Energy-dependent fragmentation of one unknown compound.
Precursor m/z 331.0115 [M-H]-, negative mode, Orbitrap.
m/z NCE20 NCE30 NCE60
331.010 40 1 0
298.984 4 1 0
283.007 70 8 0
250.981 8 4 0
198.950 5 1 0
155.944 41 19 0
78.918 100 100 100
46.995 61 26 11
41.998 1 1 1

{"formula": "C12H17BrN2O2S", "smiles": "COC(CCSC)CNC(=O)c1cncc(Br)c1"}
